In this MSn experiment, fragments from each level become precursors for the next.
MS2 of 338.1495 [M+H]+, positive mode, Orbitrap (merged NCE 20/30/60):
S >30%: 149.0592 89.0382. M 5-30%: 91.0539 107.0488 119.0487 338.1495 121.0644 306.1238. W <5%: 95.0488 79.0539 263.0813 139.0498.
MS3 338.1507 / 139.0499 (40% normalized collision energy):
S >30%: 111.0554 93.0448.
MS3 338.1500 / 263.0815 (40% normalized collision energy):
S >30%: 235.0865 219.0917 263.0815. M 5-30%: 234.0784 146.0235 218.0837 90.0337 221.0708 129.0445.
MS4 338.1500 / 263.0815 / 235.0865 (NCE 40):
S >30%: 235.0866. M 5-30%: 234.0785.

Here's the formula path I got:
C19H20N3O3+, minus C3H9NO gives C16H11N2O2+, minus CO gives C15H11N2O+
Formula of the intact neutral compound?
C19H19N3O3
Inferred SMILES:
COCc1cccc(C(=O)N(C)Cc2nc(=O)c3ccccc3[nH]2)c1
What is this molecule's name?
3-(methoxymethyl)-N-methyl-N-[(4-oxo-3,4-dihydroquinazolin-2-yl)methyl]benzamide
